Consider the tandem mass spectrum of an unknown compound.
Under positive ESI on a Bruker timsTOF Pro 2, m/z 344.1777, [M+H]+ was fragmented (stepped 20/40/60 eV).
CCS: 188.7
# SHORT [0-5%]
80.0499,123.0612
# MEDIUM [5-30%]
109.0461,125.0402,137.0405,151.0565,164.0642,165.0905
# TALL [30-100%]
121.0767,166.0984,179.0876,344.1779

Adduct [M+H]+ -> M = 344.1777 - 1.0073 = 343.1704 Da
Formula: C19H22FN3O2, +2.4 ppm, RDBE 10 (one of 44 candidates at 10 ppm).
Working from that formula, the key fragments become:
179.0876 C11H12FO+, loss of C8H11N3O
151.0565 C9H8FO+, loss of C10H15N3O
137.0405 C8H6FO+, loss of C11H17N3O
125.0402 C7H6FO+, loss of C12H17N3O
123.0612 C8H8F+, loss of C11H15N3O2
109.0461 C7H6F+, loss of C12H17N3O2; fluorobenzyl
80.0499 C5H6N+, loss of C14H17FN2O2
This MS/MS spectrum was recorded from CN(Cc1ccncc1)C(=O)NC1CC(C)(C)Oc2cc(F)ccc21, which has the formula C19H22FN3O2.
